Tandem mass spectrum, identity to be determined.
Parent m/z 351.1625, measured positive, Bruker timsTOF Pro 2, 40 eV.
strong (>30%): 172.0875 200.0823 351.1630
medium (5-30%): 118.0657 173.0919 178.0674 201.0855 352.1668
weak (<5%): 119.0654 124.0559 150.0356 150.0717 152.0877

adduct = [M+H]+
formula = C20H19FN4O
smiles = Cn1c(CC(=O)N2CCCc3cccc(F)c32)nnc1-c1ccccc1
